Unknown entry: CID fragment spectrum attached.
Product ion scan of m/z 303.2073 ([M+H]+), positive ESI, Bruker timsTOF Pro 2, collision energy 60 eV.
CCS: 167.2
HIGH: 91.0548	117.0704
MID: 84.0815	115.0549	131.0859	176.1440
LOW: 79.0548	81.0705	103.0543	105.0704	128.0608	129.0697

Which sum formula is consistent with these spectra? C18H26N2O2. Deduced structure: CCCC(=O)NCC(=O)N1CCCCC1Cc1ccccc1.
